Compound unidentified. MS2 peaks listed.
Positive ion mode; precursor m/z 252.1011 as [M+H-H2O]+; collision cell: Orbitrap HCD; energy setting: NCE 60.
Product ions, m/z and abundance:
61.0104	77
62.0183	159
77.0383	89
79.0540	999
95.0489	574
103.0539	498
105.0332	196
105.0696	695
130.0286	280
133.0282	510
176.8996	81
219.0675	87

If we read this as [M+H-H2O]+, the neutral should be 252.1011 + 17.0033 = 269.1044 Da.
Filtering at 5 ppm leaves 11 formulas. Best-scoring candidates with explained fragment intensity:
C11H16ClN5O +0.2 ppm, 60%
C10H16N5O2P +0.8 ppm, 78%
C9H12FN7O2 +2.7 ppm, 78%
C16H15NO3 -3.0 ppm, 93%
C7H17FN5O3P -3.4 ppm, 88%
best_formula=C16H15NO3 ppm_error=-3.0 rdbe=10
Which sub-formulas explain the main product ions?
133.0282 C8H5O2+, loss of C8H9N
130.0286 C8H4NO+, loss of C8H10O
105.0696 C8H9+, loss of C8H5NO2
105.0332 C7H5O+, loss of C9H9NO; benzoyl
103.0539 C8H7+, loss of C8H7NO2
95.0489 C6H7O+, loss of C10H7NO
79.0540 C6H7+, loss of C10H7NO2
Bond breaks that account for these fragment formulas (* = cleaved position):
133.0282 *C(=O)c1ccccc1C(*)=O
105.0696 *c1c(C)cccc1C
103.0539 *c1c(C)cccc1C
79.0540 *c1ccccc1*
These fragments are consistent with Ftaxilide, C16H15NO3 (Cc1cccc(C)c1NC(=O)c1ccccc1C(=O)O).
